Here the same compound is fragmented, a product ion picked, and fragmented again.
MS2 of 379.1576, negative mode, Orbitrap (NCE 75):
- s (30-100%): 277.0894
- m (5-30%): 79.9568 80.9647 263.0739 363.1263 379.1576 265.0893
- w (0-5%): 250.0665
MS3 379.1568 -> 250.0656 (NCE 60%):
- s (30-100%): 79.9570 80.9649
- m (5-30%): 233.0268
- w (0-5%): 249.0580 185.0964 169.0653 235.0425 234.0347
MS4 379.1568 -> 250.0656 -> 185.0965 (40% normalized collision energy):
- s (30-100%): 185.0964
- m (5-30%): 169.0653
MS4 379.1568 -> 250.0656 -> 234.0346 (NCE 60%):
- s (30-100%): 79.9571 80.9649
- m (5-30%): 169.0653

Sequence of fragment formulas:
C20H27O5S- -(C7H13O2)-> C13H14O3S- -(CH4)-> C12H10O3S-
Q: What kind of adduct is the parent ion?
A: [M-H]-
Q: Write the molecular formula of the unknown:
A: C20H28O5S
Q: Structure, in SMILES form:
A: CC(C)c1cc2c(cc1S(=O)(=O)O)C1(C)CCCC(C)(C(=O)O)C1CC2
Q: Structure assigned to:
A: Ecabet
